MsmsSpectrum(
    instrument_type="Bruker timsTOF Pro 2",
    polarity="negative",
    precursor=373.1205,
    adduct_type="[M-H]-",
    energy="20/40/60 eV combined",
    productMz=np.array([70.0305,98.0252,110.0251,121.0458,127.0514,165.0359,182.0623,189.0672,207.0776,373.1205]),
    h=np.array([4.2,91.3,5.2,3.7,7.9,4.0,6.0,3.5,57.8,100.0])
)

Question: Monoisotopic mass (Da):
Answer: 374.1278
Question: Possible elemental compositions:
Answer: C19H19FN2O5 (-0.1 ppm), C18H22F3O3P (+5.1 ppm), C12H22N8O2S2 (-7.9 ppm), C19H20ClFN4O (-8.5 ppm), C12H19ClF4N6O (+8.8 ppm); 118 CHNOPSFCl formulas within 10 ppm
Question: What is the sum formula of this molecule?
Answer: C19H19FN2O5
Question: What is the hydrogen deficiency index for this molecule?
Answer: 11
Question: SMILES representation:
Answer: O=C(O)CC(NC(=O)C1CC(=O)N(Cc2ccco2)C1)c1ccc(F)cc1
Question: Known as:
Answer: 3-(4-fluorophenyl)-3-({1-[(furan-2-yl)methyl]-5-oxopyrrolidin-3-yl}formamido)propanoic acid
